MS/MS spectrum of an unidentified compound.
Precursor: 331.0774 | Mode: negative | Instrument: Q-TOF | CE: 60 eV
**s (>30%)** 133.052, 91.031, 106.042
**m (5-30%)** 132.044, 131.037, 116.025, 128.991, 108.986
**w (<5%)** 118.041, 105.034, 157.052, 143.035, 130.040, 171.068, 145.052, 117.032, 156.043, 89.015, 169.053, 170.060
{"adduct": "[M-H]-", "formula": "C16H14ClFN4O", "name": "N-[2-(4-chloro-3-fluorophenyl)oxolan-3-yl]-7H-pyrrolo[2,3-d]pyrimidin-4-amine", "smiles": "[nH]1ccc2c(NC3CCOC3c3ccc(Cl)c(F)c3)ncnc12"}
